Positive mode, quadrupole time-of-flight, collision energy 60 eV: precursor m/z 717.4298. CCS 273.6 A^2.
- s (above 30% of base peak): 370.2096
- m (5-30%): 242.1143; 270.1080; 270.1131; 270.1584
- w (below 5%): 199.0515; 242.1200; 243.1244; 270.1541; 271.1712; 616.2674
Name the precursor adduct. [2M+Na]+
Neutral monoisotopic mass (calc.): 347.2209
Formula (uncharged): C19H29N3O3
Which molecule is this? (2R)-2-hydroxy-3-methyl-N-[1-(4-methylpiperazin-1-yl)-1-oxo-3-phenylpropan-2-yl]butanamide
Predicted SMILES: CC(C)C(O)C(=O)NC(Cc1ccccc1)C(=O)N1CCN(C)CC1
